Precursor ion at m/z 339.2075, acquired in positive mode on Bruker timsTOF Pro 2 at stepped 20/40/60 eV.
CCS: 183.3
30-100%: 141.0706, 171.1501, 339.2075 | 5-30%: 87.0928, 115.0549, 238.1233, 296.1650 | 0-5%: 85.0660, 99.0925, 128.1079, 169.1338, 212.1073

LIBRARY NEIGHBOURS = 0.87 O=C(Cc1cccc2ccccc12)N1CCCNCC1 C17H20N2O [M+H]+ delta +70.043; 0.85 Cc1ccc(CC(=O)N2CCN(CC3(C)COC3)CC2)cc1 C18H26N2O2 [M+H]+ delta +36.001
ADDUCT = [M+H]+
CANDIDATE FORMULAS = C13H28ClFN6O (+1.5 ppm), C21H26N2O2 (+2.4 ppm), C14H23FN8O (+6.9 ppm); 30 CHNOPSFCl formulas within 10 ppm
FORMULA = C21H26N2O2
FRAGMENTS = 296.1650 C19H22NO2+; 238.1233 C16H16NO+; 171.1501 C9H19N2O+; 141.0706 C11H9+; 128.1079 C7H14NO+; 87.0928 C4H11N2+; 85.0660 C5H9O+
SMILES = O=C(Cc1ccc2ccccc2c1)N1CCN(CC2CCCO2)CC1
